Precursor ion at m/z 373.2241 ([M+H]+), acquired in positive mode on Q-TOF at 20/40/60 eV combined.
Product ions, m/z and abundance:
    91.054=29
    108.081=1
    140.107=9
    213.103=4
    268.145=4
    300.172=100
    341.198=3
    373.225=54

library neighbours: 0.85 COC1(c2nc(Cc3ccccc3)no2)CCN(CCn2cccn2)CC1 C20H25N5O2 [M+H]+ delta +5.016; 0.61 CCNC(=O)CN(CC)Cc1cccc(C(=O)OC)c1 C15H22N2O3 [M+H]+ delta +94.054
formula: C20H28N4O3
smiles: COC1(c2nc(Cc3ccccc3)no2)CCN(C(C)C(=O)N(C)C)CC1
